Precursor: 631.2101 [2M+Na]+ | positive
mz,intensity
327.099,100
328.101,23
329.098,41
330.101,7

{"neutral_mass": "304.1091", "formula": "C15H17ClN4O", "instrument": "Bruker timsTOF Pro 2", "collision_energy": "20 eV", "ccs": "267.8"}
